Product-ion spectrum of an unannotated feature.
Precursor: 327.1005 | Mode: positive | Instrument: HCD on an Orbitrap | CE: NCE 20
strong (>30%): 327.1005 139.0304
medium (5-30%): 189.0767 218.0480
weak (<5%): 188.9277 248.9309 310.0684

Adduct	[M+H]+
Formula	C17H15ClN4O
Groups	amide, benzene ring, pyridine, pyrazole, aryl chloride
Smiles	CC(NC(=O)c1ccc(-n2cccn2)nc1)c1ccc(Cl)cc1
